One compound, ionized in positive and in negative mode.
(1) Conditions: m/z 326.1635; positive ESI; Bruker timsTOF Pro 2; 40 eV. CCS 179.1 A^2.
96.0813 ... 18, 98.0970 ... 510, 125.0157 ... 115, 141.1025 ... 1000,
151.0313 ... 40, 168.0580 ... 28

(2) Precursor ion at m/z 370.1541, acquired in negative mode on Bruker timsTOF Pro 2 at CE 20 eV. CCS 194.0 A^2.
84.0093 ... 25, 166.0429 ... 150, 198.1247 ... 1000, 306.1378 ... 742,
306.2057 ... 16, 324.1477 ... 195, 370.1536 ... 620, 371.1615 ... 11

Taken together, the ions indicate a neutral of 325.1562 from 326.1635 as [M+H]+, 325.1559 from 370.1541 as [M+HCOO]-.
Q: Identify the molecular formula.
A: C16H24ClN3O2
Q: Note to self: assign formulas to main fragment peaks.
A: from the [M+HCOO]- precursor, 324.1477 C16H23ClN3O2-, 306.1378 C16H21ClN3O-, 198.1247 C9H16N3O2-, 166.0429 C9H9ClN-
Q: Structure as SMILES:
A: O=C(NCC(O)Cc1cccc(Cl)c1)NCC1CCNCC1
